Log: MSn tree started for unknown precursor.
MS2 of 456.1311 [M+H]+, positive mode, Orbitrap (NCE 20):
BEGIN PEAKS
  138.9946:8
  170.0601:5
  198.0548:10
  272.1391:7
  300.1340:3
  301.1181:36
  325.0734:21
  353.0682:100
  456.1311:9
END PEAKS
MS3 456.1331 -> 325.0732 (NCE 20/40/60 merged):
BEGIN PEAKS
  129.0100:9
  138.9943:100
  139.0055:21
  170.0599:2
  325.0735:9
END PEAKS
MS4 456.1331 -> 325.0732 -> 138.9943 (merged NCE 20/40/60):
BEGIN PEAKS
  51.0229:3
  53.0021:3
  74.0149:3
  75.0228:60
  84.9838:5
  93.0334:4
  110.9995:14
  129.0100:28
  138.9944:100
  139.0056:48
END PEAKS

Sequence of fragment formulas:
C23H23ClN3O5+ -(C5H9NO3)-> C18H14ClN2O2+ -(C11H10N2O)-> C7H4ClO+
1. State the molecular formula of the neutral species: C23H22ClN3O5
2. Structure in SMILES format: CCC(NC(=O)C(Cc1cc(=O)[nH]c2ccccc12)NC(=O)c1ccc(Cl)cc1)C(=O)O
